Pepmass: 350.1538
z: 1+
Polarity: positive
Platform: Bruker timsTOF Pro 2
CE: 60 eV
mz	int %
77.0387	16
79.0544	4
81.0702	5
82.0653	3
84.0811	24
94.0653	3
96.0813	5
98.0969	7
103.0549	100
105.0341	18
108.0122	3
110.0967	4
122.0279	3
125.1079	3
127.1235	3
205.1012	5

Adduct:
[M+H]+
What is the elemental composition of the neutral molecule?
C17H23N3O3S
Structure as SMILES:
CS(=O)(=O)NCC1CCCCN1Cc1ncc(-c2ccccc2)o1
